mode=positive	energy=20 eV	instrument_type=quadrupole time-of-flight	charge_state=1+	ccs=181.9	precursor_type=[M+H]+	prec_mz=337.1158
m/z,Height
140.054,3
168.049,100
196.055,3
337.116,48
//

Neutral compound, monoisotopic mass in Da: 336.1079. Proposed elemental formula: C15H20N4OS2. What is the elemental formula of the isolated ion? C15H21N4OS2+. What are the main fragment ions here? 168.049 C8H10NOS+. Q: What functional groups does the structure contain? amide, piperazine, thiazole. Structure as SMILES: Cc1nc(C(C)C)sc1C(=O)N1CCN(c2nccs2)CC1. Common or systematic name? 1-[4-methyl-2-(propan-2-yl)-1,3-thiazole-5-carbonyl]-4-(1,3-thiazol-2-yl)piperazine.
